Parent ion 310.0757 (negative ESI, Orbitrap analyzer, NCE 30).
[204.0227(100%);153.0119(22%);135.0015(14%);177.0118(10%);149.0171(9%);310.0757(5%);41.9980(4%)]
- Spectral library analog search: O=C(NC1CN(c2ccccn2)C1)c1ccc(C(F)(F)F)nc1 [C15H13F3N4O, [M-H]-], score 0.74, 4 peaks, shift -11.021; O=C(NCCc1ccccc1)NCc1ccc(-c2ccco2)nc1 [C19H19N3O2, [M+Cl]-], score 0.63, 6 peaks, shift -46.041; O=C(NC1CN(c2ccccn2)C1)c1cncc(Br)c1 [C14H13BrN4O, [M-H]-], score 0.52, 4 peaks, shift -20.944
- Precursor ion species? [M-H]-
- Elemental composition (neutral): C15H13N5OS
- Interpreted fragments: 204.0227 C9H6N3OS-, 177.0118 C8H5N2OS-, 135.0015 C6H3N2S-
- Diagnostic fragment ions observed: 41.9980 = cyanate
- SMILES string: O=C(NC1CN(c2ccccn2)C1)c1ccc2nsnc2c1
